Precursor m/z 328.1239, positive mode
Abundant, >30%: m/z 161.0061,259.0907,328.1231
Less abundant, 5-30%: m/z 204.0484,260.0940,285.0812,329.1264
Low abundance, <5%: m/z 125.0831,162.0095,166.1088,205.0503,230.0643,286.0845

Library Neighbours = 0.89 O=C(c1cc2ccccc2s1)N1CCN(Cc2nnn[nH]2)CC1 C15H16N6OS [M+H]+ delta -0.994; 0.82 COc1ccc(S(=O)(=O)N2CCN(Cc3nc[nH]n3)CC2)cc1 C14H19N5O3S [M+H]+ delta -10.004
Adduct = [M+H]+
Neutral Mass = 327.1154
Formula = C16H17N5OS
Groups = amide; tertiary amine; benzene ring; piperazine; thiophene
Smiles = C1CN(C(=O)c2cc3ccccc3s2)CCN1Cc1nc[nH]n1
Name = 1-(1-benzothiophene-2-carbonyl)-4-[(1H-1,2,4-triazol-3-yl)methyl]piperazine
Instrument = Bruker timsTOF Pro 2
Collision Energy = 20 eV
Ccs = 183.7
